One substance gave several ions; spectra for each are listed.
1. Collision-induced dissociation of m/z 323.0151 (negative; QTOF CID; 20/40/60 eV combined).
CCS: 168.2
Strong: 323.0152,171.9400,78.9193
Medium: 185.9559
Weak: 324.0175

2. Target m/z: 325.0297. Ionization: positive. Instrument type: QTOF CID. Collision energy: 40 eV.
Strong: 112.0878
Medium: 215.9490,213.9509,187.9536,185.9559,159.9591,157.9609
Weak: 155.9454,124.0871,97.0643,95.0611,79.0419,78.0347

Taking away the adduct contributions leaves 324.0224 from 323.0151 as [M-H]-; 324.0224 from 325.0297 as [M+H]+.
Formula: C12H13BrN4O2
Fragments: from the [M-H]- precursor, 185.9559 C6H5BrNO-, 171.9400 C5H3BrNO-, 78.9193 Br-
Smiles: Cc1cc(NC(=O)Cn2cc(Br)ccc2=O)n(C)n1
Name: 2-(5-bromo-2-oxo-1,2-dihydropyridin-1-yl)-N-(1,3-dimethyl-1H-pyrazol-5-yl)acetamide
